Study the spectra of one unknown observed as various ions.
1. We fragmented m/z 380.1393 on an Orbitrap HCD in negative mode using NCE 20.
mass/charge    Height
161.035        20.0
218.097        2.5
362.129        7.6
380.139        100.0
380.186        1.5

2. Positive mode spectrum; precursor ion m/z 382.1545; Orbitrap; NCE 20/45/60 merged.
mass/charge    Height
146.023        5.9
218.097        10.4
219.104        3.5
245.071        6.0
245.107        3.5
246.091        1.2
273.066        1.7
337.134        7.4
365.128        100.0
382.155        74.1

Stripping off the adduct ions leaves 381.1466 from 380.1393 as [M-H]-; 381.1472 from 382.1545 as [M+H]+.
Formula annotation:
C24H19N3O2
Annotate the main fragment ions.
from the [M+H]+ precursor, 365.128 C24H17N2O2+, 337.134 C23H17N2O+, 245.071 C16H9N2O+, 218.097 C16H12N+, 146.023 C8H4NO2+
Deduced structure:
Cc1ccc(-c2cc(C(=O)Nc3ccccc3C(N)=O)c3ccccc3n2)cc1
